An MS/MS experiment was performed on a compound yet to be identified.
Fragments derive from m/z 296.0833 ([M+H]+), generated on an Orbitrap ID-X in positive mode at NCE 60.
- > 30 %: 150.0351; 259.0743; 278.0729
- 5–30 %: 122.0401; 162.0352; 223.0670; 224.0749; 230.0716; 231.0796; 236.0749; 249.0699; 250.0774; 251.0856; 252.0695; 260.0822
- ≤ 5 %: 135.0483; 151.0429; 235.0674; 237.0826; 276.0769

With [M+H]+ as the ion type, we get M = 296.0833 - 1.0073 = 295.0760.
We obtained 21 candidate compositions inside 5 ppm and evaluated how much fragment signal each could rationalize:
C8H12ClF2N7O +0.1 ppm, 66%
C9H15F5NO2P -0.1 ppm, 82%
C7H12F2N7O2P +0.7 ppm, 100%
C10H15ClF5NO -0.7 ppm, 57%
C16H10FN3O2 +1.1 ppm, 100%
Coverage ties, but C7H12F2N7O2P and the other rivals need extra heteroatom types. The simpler C16H10FN3O2 is right (+1.1 ppm; RDBE 13).
Working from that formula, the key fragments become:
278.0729 C16H9FN3O+, loss of water (H2O)
260.0822 C16H10N3O+, loss of FHO
259.0743 C16H9N3O+, loss of FH2O
251.0856 C15H10FN3+, loss of CHO2
231.0796 C15H9N3+, loss of CH2FO2
150.0351 C8H5FNO+, loss of C8H6N2O
122.0401 C7H5FN+, loss of C9H6N2O2
Portions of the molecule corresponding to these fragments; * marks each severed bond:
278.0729 *c1[nH]c2ccc(F)cc2c1-c1[nH]c2ccccc2c1N=O
260.0822 *c1ccc2[nH]c(*)c(-c3[nH]c4ccccc4c3N=O)c2c1
259.0743 *c1ccc2[nH]c(*)c(-c3[nH]c4ccccc4c3N=O)c2c1
150.0351 *c1c(O)[nH]c2ccc(F)cc12
Solution: 5'-fluoroindirubinoxime (C16H10FN3O2), SMILES c1cccc2c(N=O)c(-c3c(O)[nH]c4ccc(F)cc34)[nH]c12.
